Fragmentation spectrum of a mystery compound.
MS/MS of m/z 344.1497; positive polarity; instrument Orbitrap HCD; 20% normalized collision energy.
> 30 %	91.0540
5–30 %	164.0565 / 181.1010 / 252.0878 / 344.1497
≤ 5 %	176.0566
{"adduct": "[M+H]+", "neutral_losses": "C7H8 (toluene) to 252.0878", "diagnostic_ions": "91.0540 = benzyl/tropylium", "formula": "C20H17N5O", "rdbe": "15", "smiles": "C(c1ccccc1)N(Cc1ccccc1)C(=O)c1nc2ncccn2n1", "name": "N,N-dibenzyl[1,2,4]triazolo[1,5-a]pyrimidine-2-carboxamide"}
